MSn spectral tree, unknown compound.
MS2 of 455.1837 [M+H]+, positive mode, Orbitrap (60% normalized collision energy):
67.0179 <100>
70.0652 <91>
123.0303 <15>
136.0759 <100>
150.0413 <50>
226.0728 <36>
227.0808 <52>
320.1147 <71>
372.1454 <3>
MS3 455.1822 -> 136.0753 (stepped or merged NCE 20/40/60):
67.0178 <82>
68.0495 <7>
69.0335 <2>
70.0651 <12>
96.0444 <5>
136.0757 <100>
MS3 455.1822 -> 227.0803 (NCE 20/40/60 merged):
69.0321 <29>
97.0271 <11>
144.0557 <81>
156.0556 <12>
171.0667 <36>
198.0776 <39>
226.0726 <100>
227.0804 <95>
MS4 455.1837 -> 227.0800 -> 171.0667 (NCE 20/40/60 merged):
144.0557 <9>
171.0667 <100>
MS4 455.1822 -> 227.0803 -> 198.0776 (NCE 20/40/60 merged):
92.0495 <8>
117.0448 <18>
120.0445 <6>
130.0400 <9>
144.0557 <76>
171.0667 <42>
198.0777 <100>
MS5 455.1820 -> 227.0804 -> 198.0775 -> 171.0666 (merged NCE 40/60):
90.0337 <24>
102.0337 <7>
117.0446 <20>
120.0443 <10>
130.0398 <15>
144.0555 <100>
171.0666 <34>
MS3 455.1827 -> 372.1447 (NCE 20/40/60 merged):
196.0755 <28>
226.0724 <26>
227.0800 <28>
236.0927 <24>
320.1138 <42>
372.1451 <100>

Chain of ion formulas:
C25H23N6O3+ -(C17H13N5O2)-> C8H10NO+
C25H23N6O3+ -(C4H5NO)-> C21H18N5O2+
Identify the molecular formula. C25H22N6O3
Tentative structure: CC#CC(=O)N1CCC(n2c(=O)n(-c3ccc(Oc4ccccc4)cc3)c3c(N)ncnc32)C1
Known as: Tirabrutinib
